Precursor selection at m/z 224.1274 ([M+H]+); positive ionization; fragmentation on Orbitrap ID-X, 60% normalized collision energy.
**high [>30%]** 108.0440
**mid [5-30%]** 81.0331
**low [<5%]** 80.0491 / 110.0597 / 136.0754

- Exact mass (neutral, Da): 223.1208
- Molecular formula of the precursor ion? C12H18NO3+
- The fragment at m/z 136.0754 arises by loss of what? C4H8O2
- Predicted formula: C12H17NO3
- Chemical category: Benzene and substituted derivatives / Anilides
- Which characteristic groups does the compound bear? amide; alcohol; benzene ring
- Assigned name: Bucetin
- Structure, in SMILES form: CCOc1ccc(NC(=O)CC(C)O)cc1
